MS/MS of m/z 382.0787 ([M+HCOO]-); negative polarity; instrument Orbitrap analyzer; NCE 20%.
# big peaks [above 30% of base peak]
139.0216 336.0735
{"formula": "C16H19NO3S2", "precursor_ion": "C17H20NO5S2-", "neutral_losses": "CH2O2 (formic acid from the adduct) to 336.0735", "smiles": "CC(=O)c1ccc(CCNS(=O)(=O)Cc2cccc(C)c2)s1"}
